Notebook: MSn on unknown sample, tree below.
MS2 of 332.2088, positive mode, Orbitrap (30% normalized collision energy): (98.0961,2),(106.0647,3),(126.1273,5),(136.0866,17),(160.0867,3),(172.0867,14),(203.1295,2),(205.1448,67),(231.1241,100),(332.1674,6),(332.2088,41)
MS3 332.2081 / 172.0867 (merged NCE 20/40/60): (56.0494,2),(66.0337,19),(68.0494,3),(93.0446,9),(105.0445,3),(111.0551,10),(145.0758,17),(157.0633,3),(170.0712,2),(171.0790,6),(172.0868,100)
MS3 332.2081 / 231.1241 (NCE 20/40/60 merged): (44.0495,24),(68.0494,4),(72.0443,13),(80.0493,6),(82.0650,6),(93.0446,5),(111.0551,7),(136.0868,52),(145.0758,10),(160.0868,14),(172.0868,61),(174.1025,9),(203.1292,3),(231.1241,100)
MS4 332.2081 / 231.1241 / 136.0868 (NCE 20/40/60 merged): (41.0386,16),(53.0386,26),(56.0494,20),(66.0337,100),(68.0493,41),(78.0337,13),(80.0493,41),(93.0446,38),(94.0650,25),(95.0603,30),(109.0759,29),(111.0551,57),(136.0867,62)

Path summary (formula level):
C17H26N5O2+, minus C7H16N2O2 gives C10H10N3+
C17H26N5O2+, minus C5H11NO gives C12H15N4O+, minus C5H5NO gives C7H10N3+
1. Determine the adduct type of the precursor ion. [M+H]+
2. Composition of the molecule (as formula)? C17H25N5O2
3. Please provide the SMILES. Cc1ccnc(N2CC3CN(C(=O)NC4CCOCC4)CC3C2)n1
